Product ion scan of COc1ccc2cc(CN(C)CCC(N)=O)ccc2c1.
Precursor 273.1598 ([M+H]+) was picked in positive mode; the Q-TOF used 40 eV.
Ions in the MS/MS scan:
128.062 94 C10H8+
149.071 57
156.057 101 C11H8O+
171.081 999 C12H11O+
173.084 22
CCS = 166.4
